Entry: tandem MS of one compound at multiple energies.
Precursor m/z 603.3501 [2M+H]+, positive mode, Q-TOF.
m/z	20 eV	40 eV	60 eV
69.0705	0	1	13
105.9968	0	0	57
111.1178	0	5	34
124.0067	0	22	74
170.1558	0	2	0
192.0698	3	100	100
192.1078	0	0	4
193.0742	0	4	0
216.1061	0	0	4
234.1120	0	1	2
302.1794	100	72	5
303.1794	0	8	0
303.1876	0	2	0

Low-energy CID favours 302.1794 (C15H28NO3S+), whereas high-energy CID favours 192.0698 (C7H14NO3S+).
- Determine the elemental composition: C15H27NO3S
- Give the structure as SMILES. CC1CCC(NC(=O)CS(=O)(=O)C2CCCC2)C(C)C1
